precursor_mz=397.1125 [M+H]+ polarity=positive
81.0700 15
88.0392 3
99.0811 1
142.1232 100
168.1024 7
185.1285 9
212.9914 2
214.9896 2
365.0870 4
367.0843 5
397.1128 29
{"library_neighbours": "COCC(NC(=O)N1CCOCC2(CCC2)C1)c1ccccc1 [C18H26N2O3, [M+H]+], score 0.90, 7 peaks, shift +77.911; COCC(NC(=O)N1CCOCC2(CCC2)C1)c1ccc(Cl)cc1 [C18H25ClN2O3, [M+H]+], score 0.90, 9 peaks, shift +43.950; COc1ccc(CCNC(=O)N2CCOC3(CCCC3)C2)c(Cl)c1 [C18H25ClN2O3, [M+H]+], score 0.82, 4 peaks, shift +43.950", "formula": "C18H25BrN2O3", "fragments": "365.0870 C17H22BrN2O2+; 185.1285 C9H17N2O2+; 168.1024 C9H14NO2+; 142.1232 C8H16NO+; 88.0392 C3H6NO2+; 81.0700 C6H9+", "neutral_losses": "CH4O (methanol) to 365.0870", "smiles": "COCC(NC(=O)N1CCOCC2(CCC2)C1)c1cccc(Br)c1", "name": "N-[1-(3-bromophenyl)-2-methoxyethyl]-6-oxa-9-azaspiro[3.6]decane-9-carboxamide", "instrument": "Bruker timsTOF Pro 2", "collision_energy": "20 eV", "ccs": "186.9"}
